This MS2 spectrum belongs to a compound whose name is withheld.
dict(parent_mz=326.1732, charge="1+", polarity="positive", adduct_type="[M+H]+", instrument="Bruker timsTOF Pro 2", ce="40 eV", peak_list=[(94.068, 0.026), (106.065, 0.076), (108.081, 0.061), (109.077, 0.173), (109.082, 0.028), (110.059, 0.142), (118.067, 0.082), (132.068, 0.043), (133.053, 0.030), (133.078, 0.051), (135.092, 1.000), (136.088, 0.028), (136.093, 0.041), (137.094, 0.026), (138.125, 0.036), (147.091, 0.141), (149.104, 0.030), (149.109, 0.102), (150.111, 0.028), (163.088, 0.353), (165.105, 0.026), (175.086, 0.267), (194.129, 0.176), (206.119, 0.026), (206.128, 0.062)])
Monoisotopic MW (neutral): 325.1651. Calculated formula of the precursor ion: C16H20N7O+. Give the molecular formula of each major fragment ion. 175.086 C10H11N2O+, 163.088 C9H11N2O+, 135.092 C8H11N2+. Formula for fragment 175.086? C10H11N2O+. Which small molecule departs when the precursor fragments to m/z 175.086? C6H9N5. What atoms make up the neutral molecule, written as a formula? C16H19N7O. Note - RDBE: 11. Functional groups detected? lactam; nitrile; pyrazole. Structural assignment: Cc1c(C2C(CNc3cnc(C#N)cn3)CC(=O)N2C)cnn1C.
